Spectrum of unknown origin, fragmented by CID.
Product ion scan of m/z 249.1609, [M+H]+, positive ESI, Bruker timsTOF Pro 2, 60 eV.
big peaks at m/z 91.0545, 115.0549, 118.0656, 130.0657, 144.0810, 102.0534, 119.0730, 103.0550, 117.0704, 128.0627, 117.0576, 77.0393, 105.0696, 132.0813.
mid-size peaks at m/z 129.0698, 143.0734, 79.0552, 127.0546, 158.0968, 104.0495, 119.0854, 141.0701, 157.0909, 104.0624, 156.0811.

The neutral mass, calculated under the [M+H]+ assumption, is 249.1609 - 1.0073 = 248.1536 Da.
Formula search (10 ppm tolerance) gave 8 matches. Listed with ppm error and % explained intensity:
C7H20N8S +1.9 ppm, 9%
C14H20N2O2 +4.6 ppm, 89%
C9H18F2N6 -10.0 ppm, 34%
Preferred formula C14H20N2O2 -- +4.6 ppm, RDBE 6, strongest fragment support.
Peak-by-peak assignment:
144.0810 C10H10N+, loss of C4H11NO2
130.0657 C9H8N+, loss of C5H13NO2
118.0656 C8H8N+, loss of C6H13NO2
115.0549 C9H7+, loss of C5H14N2O2
91.0545 C7H7+, loss of C7H14N2O2; benzyl/tropylium
Name: 1-[3-(4-ethylphenyl)piperazin-1-yl]-2-hydroxyethan-1-one; Formula: C14H20N2O2; SMILES: CCc1ccc(C2CN(C(=O)CO)CCN2)cc1
Because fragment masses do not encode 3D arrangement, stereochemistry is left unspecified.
